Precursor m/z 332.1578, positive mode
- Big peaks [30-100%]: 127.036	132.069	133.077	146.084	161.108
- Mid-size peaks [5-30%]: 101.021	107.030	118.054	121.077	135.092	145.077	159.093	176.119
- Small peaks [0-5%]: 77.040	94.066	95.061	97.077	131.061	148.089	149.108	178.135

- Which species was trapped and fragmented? [M+H]+
- Formula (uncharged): C18H19F2N3O
- Lost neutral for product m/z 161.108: C8H7F2NO
- Proper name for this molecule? 2-(3,4-difluorophenyl)-1-[4-(4-methylpyrimidin-2-yl)piperidin-1-yl]ethan-1-one
- SMILES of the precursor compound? Cc1ccnc(C2CCN(C(=O)Cc3ccc(F)c(F)c3)CC2)n1
- Instrument: Bruker timsTOF Pro 2
- Which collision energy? 60 eV
- Collision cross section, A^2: 167.7
